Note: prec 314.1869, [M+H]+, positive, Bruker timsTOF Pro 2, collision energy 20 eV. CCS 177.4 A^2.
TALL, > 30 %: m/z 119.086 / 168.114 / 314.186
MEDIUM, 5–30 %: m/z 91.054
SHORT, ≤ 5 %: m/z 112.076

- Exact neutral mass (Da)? 313.1790
- Which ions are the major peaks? 168.114 C8H14N3O+; 119.086 C9H11+; 91.054 C7H7+
- Candidate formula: C18H23N3O2
- Elucidated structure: CCC(C(=O)N1CCC(c2nc(C)no2)CC1)c1ccccc1
- Record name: 1-[4-(3-methyl-1,2,4-oxadiazol-5-yl)piperidin-1-yl]-2-phenylbutan-1-one
